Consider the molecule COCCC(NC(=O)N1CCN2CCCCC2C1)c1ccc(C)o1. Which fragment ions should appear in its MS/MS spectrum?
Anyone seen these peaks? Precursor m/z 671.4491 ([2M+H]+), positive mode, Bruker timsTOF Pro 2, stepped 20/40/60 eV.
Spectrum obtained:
141.138 999
283.107 292
153.092 254
151.076 217
123.080 164
121.065 151
